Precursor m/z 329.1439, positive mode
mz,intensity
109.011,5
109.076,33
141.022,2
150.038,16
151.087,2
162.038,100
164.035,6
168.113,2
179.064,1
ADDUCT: [M+H]+
FORMULA: C17H20N4OS
FRAGMENTS: 162.038 C9H8NS+, 150.038 C8H8NS+, 109.076 C6H9N2+
SMILES: Cc1nn(C)cc1CCC(=O)NCCc1nc2ccccc2s1
INSTRUMENT: Bruker timsTOF Pro 2
COLLISION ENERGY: 40 eV
CCS: 172.3
